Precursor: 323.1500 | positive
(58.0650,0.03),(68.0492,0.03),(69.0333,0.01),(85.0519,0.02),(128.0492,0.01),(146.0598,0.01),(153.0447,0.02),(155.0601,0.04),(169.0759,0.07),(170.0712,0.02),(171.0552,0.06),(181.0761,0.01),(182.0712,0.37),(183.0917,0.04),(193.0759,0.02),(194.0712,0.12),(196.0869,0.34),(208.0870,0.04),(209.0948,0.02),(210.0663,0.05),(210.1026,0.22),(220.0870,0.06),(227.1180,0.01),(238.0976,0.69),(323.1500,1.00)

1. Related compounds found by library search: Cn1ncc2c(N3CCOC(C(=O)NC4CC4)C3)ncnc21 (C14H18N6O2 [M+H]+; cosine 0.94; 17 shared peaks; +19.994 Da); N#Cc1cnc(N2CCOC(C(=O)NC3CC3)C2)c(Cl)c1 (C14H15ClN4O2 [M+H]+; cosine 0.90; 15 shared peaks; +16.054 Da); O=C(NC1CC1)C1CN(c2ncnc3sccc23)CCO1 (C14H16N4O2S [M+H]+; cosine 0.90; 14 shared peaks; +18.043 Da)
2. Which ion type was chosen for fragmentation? [M+H]+
3. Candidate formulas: C18H18N4O2 (-0.8 ppm), C10H20ClFN8O (-1.7 ppm), C11H18N10S (-2.9 ppm), C11H15FN10O (+4.0 ppm); 20 CHNOPSFCl formulas within 5 ppm
4. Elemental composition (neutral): C18H18N4O2
5. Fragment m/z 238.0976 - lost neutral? C4H7NO
6. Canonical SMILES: C1COC(C(=O)NC2CC2)CN1c1nc2ccccc2cc1C#N
7. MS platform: Orbitrap ID-X
8. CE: stepped or merged NCE 20/30/45/60
